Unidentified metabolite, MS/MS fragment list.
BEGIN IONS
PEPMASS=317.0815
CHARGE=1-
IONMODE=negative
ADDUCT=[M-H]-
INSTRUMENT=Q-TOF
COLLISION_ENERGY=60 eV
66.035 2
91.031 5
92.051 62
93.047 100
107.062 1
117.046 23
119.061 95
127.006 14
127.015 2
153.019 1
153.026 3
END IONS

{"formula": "C15H15ClN4O2", "smiles": "c1nc(N2CCN(c3cccc(C(=O)O)n3)CC2)ccc1Cl"}
